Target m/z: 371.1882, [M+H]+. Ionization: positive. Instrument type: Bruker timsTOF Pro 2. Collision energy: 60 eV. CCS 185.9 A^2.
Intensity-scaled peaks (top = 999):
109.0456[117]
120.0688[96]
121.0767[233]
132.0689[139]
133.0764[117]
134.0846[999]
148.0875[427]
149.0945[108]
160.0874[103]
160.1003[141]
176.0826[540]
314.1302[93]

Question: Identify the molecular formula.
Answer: C20H23FN4O2
Question: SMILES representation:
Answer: CN1CCN(c2cc(CNC(=O)C3Cc4cc(F)ccc4O3)ccn2)CC1
